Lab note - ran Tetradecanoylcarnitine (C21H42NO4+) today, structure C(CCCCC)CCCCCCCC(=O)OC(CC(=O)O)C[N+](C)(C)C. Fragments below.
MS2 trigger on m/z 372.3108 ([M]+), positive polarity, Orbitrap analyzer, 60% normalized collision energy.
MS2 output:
(57.0334;0.05) C3H5O+
(57.0698;0.03) C4H9+
(60.0806;0.09) C3H10N+
(85.0282;1.00) C4H5O2+
